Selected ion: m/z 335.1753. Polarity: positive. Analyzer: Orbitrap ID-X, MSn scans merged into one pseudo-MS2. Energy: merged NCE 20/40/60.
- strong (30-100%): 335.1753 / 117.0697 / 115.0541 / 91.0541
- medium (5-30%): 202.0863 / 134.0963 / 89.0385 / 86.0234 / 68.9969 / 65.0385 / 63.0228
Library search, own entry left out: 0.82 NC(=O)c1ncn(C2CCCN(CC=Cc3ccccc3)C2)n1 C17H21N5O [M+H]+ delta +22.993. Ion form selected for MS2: [M+H]+. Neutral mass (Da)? 334.1681. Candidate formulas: C21H22N2O2 (-0.3 ppm), C13H26N4O4S (+1.6 ppm), C14H22N8S (-2.4 ppm), C16H25F3N2S (-3.1 ppm), C10H24F2N4O6 (+4.9 ppm); 20 CHNOPSFCl formulas within 5 ppm. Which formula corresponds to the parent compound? C21H22N2O2. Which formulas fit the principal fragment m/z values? 202.0863 C12H12NO2+, 117.0697 C9H9+, 115.0541 C9H7+, 91.0541 C7H7+, 89.0385 C7H5+. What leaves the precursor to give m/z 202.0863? C9H11N. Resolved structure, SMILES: c1ccc(CC2COC(CC3=NC(Cc4ccccc4)CO3)=N2)cc1.
